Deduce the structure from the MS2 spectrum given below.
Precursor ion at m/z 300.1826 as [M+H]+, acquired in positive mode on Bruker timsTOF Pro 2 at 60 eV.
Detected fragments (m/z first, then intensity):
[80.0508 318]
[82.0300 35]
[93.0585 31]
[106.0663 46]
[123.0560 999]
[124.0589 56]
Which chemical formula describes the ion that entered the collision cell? C16H22N5O+
What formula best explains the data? C16H21N5O
Structure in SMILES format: Cc1nn(C)cc1C(=O)N1CCN(Cc2ccncc2)CC1
